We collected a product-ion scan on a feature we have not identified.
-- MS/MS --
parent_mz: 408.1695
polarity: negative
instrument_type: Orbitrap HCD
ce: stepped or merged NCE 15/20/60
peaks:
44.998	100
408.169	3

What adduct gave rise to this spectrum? [M+HCOO]-. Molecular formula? C19H26ClN3O2. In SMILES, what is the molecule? Cn1cc(CCNC(=O)NC2CCC(CO)CC2)c2ccc(Cl)cc21.
